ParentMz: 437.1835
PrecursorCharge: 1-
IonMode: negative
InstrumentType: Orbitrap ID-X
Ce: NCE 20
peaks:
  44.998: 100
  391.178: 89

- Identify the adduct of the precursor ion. [M+HCOO]-
- Formula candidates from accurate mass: C22H24N4O3 (+1.2 ppm), C16H30Cl2N6O (-1.3 ppm), C18H33Cl2F3O (-1.9 ppm), C17H24F4N4O2 (+4.5 ppm); 47 CHNOPSFCl formulas within 5 ppm
- Formula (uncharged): C22H24N4O3
- Ion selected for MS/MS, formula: C23H25N4O5-
- What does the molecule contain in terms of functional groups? amide; urea; benzene ring
- Annotation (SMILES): CN(Cc1ccc(C(=O)NC2CC2)cc1)C(=O)c1cccc(N2CCNC2=O)c1
